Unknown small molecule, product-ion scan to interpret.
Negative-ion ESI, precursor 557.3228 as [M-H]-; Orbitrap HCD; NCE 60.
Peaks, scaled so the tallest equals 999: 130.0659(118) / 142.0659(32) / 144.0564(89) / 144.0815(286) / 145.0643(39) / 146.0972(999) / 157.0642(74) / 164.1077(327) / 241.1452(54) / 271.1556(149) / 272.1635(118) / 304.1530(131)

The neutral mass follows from [M-H]- as 557.3228 + 1.0073 = 558.3301 Da.
107 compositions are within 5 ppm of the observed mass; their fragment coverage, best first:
C27H42F4N6O2 -0.8 ppm, 100%
C25H47N6O6P +1.1 ppm, 100%
C26H43N10O2P -1.3 ppm, 100%
C32H42N6O3 -3.2 ppm, 100%
Candidate C32H42N6O3 preferred (-3.2 ppm, RDBE 15); candidates such as C27H42F4N6O2 achieve the same coverage only with more heteroatom kinds.
Main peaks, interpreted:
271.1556 C15H19N4O-, loss of C17H22N2O2
241.1452 C14H17N4-, loss of C18H24N2O3
164.1077 C10H14NO-, loss of C22H27N5O2
146.0972 C10H12N-, loss of C22H29N5O3
144.0815 C10H10N-, loss of C22H31N5O3
142.0659 C10H8N-, loss of C22H33N5O3
130.0659 C9H8N-, loss of C23H33N5O3
The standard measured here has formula C32H42N6O3 and structure Cc1ccc(CCCO)c(NCc2ccc3nc(NCCCN4CCOCC4)n(Cc4nc(C)ccc4O)c3c2)c1.
